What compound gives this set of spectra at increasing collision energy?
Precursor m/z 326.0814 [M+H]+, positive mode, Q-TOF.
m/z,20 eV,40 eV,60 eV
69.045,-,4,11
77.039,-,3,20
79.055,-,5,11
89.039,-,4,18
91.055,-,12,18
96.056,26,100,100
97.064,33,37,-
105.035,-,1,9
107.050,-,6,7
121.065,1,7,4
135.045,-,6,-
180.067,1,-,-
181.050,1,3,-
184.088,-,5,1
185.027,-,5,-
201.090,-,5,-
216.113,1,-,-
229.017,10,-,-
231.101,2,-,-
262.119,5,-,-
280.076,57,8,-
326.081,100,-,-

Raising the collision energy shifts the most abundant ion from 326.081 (C13H16N3O5S+) to 96.056 (C4H6N3+).
Fragments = 280.076 C12H14N3O3S+; 229.017 C9H9O5S+; 96.056 C4H6N3+; 91.055 C7H7+; 89.039 C7H5+; 79.055 C6H7+; 77.039 C6H5+; 69.045 C3H5N2+
Formula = C13H15N3O5S
Smiles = COc1ccc(CC(=O)O)cc1S(=O)(=O)Nc1cnn(C)c1
